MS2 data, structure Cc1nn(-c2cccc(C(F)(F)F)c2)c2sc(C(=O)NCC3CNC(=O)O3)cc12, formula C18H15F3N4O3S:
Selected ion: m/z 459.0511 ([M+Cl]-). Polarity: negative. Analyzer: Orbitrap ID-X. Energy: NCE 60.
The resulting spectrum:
mz:41.9981 ab:89
mz:84.0086 ab:94
mz:281.0365 ab:100
